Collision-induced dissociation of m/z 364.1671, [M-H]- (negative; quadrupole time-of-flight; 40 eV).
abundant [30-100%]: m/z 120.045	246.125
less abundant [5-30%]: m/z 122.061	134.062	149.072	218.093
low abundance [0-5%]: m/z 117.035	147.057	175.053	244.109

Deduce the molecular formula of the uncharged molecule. C21H23N3O3
Annotation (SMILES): NC(=O)c1ccc(CNC(=O)C2CCCN2C(=O)Cc2ccccc2)cc1
